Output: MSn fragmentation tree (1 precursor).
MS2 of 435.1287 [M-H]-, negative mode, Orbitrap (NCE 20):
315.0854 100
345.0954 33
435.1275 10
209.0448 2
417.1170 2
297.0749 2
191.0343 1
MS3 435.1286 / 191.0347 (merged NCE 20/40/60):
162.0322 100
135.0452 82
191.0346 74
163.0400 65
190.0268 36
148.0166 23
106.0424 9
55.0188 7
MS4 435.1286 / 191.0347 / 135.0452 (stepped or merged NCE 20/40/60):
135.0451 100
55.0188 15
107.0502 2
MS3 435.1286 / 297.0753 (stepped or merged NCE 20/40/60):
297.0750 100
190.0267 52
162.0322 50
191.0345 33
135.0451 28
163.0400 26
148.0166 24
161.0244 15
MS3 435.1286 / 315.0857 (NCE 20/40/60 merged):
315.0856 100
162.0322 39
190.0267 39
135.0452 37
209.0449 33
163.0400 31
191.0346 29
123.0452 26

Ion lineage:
C21H23O10-, minus C11H16O6 gives C10H7O4-, minus C2O2 gives C8H7O2-
C21H23O10-, minus C4H10O5 gives C17H13O5-
C21H23O10-, minus C4H8O4 gives C17H15O6-
Question: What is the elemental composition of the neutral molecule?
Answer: C21H24O10
Question: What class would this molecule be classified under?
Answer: Linear 1,3-diarylpropanoids / Chalcones and dihydrochalcones
Question: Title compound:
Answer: Coatlin A
Question: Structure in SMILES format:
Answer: O=C(c1ccc(O)c(C2OC(CO)C(O)C(O)C2O)c1O)C(O)Cc1ccc(O)cc1
Question: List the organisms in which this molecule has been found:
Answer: Pterocarpus marsupium, Crotalaria trichotoma
